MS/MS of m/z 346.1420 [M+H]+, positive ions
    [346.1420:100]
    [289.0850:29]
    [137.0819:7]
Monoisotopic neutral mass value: 345.1356
Possible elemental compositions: C15H16FN7O2 (-0.7 ppm), C17H20ClN5O (-2.6 ppm), C10H19N9O3S (+4.5 ppm); 33 CHNOPSFCl formulas within 5 ppm
Give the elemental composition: C17H20ClN5O
Which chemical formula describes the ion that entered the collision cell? C17H21ClN5O+
Product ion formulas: 289.0850 C14H14ClN4O+; 137.0819 C6H9N4+
Structural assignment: n1cnc(N2CCN(C)CC2)cc1NC(=O)Cc1ccc(Cl)cc1
MS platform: Orbitrap ID-X
CE: 20% (normalized)
